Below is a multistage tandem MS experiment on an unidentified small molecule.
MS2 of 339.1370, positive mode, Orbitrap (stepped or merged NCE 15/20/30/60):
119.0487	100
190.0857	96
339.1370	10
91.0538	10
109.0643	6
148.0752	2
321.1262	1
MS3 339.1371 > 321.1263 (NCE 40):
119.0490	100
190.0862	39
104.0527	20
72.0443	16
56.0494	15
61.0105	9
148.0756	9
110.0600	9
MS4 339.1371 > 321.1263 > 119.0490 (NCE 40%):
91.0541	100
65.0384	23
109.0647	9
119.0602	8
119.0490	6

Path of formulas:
C16H23N2O4S+ -(H2O)-> C16H21N2O3S+ -(C8H14N2O2S)-> C8H7O+
{"adduct": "[M+H]+", "formula": "C16H22N2O4S", "smiles": "CSCCC(NC(=O)CCNC(=O)c1ccc(C)cc1)C(=O)O"}
